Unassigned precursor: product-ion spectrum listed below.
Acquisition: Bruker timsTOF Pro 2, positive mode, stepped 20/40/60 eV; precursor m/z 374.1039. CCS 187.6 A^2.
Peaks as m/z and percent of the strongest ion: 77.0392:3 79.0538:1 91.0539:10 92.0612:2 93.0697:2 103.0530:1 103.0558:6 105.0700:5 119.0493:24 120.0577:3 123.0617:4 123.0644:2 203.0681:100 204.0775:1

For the [M+H]+ case the neutral comes to 374.1039 - 1.0073 = 373.0966 Da.
118 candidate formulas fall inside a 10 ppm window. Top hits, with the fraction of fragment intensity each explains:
C15H13ClFN9 -0.1 ppm, 100%
C19H16FNO6 +1.2 ppm, 100%
C17H18F3NO3S +1.8 ppm, 100%
C16H17F2NO7 -1.8 ppm, 100%
C15H15N7O3S +2.5 ppm, 100%
Fragments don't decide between C17H18F3NO3S and C15H13ClFN9 here. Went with C17H18F3NO3S (+1.8 ppm, RDBE 8).
Going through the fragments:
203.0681 C10H10F3O+, loss of C7H9NO2S
119.0493 C8H7O+, loss of C9H12F3NO2S
105.0700 C8H9+, loss of C9H10F3NO3S
91.0539 C7H7+, loss of C10H12F3NO3S; benzyl/tropylium
Which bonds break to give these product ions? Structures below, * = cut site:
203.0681 *Cc1ccc(COCC(F)(F)F)cc1
105.0700 *Cc1ccc(C*)cc1
91.0539 *c1ccc(C)cc1
ID: c1cc(S(=O)(=O)NCc2ccc(COCC(F)(F)F)cc2)ccc1C  FORMULA: C17H18F3NO3S
